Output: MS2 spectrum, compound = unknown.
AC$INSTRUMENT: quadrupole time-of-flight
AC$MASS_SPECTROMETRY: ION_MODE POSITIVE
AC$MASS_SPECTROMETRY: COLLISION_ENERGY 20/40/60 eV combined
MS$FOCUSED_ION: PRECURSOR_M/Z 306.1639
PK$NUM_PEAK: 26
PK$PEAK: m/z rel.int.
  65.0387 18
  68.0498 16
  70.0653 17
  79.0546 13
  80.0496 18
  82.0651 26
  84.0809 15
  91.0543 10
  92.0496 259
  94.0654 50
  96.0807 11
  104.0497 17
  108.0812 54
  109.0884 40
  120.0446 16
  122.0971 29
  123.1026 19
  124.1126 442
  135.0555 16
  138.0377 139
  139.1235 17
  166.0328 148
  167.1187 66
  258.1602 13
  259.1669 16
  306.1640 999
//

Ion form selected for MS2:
[M+H]+
Write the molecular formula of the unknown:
C16H23N3OS
Q: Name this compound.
N-(1-cyclopropyl-4-methylpyrrolidin-3-yl)-3-[(methylsulfanyl)methyl]pyridine-2-carboxamide
Enter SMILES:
CSCc1cccnc1C(=O)NC1CN(C2CC2)CC1C
